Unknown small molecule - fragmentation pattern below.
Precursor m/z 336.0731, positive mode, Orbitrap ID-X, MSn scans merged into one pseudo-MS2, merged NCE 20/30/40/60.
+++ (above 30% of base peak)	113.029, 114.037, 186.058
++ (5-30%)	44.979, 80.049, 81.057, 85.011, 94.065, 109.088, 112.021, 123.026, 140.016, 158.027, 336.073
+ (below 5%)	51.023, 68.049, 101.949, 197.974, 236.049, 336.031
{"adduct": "[M+H]+", "neutral_mass": "335.0650", "precursor_ion": "C16H18NO3S2+", "formula": "C16H17NO3S2", "smiles": "CCOC(=O)c1sc(NC(=O)CSc2ccccc2)cc1C"}
